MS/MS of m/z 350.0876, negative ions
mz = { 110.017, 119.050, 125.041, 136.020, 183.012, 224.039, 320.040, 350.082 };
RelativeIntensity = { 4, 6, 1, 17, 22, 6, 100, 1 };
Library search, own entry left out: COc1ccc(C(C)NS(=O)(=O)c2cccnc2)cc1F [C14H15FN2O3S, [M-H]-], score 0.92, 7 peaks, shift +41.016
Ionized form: [M-H]-
Exact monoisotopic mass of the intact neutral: 351.0941
Which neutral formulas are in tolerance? C17H18FNO4S (+2.3 ppm), C12H25Cl2FNO3P (+4.5 ppm), C15H21ClF2NO2P (-5.1 ppm); 96 CHNOPSFCl formulas within 10 ppm
Elemental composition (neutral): C17H18FNO4S
Which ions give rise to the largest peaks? 320.040 C15H11FNO4S-; 224.039 C10H10NO3S-; 183.012 C8H7O3S-
Anyone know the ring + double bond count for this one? 9
Propose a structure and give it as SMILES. c1(C(C)NS(=O)(=O)c2ccc3c(c2)CCO3)ccc(OC)c(F)c1
Instrument: Bruker timsTOF Pro 2
Energy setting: 40 eV
CCS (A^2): 178.0
